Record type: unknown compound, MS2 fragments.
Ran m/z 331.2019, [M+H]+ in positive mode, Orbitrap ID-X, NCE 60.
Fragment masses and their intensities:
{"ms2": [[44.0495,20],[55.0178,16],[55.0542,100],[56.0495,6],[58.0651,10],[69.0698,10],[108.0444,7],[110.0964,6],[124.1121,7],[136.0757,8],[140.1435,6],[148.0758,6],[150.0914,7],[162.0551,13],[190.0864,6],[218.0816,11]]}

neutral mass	330.1943
fragments	218.0816 C12H12NO3+, 162.0551 C9H8NO2+, 136.0757 C8H10NO+, 69.0698 C5H9+, 58.0651 C3H8N+, 55.0542 C4H7+, 55.0178 C3H3O+, 44.0495 C2H6N+
formula	C19H26N2O3
smiles	CCOc1ccc(N2C(=O)CC(N3CCCCC3CC)C2=O)cc1
